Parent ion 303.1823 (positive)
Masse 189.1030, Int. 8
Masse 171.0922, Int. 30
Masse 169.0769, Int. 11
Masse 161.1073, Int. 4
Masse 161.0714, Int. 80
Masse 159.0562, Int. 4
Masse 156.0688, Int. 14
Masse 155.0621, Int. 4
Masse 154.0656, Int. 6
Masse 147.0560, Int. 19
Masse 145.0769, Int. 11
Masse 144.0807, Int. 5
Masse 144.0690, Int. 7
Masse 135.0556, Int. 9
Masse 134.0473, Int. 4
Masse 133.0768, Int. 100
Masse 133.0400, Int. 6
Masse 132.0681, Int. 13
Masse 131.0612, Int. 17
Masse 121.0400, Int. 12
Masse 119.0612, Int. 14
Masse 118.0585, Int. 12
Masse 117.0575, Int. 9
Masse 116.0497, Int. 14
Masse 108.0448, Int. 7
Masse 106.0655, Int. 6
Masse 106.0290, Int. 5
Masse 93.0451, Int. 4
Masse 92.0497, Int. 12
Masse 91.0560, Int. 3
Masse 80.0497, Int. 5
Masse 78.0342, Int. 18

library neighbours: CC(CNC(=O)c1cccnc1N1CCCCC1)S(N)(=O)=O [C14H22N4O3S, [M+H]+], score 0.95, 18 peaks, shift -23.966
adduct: [M+H]+
candidate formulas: C16H22N4O2 (+2.5 ppm), C10H24F2N4O4 (-5.1 ppm), C13H26N4O2S (-8.7 ppm); 16 CHNOPSFCl formulas within 10 ppm
formula: C16H22N4O2
rdbe: 8
name: 1-[2-(piperidin-1-yl)pyridine-3-carbonyl]pyrrolidine-3-carboxamide
smiles: NC(=O)C1CCN(C(=O)c2cccnc2N2CCCCC2)C1
instrument: Bruker timsTOF Pro 2
collision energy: 60 eV
ccs: 166.5
